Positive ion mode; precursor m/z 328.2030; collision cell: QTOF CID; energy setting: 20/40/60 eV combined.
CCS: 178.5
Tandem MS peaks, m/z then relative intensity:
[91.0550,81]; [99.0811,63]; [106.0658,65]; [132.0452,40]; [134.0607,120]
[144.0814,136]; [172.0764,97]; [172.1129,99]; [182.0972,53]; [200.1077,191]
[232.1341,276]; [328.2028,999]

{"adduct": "[M+H]+", "formula": "C19H25N3O2", "smiles": "COCC1(C(=O)Nc2cccc(Cn3nc(C)cc3C)c2)CCC1", "name": "N-{3-[(3,5-dimethyl-1H-pyrazol-1-yl)methyl]phenyl}-1-(methoxymethyl)cyclobutane-1-carboxamide"}
